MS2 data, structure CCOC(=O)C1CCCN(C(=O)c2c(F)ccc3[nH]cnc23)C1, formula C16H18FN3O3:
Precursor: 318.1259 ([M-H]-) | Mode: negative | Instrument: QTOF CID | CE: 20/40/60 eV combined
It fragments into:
<mz_array>318.127 135.036 178.043 115.030 272.085 160.032</mz_array>
<intensity_array>100.0 73.6 16.1 10.6 5.0 2.0</intensity_array>
<assignment>"C16H17FN3O3-" "C7H4FN2-" "C8H5FN3O-" "C7H3N2-" "C14H11FN3O2-" "C8H3FN3-"</assignment>
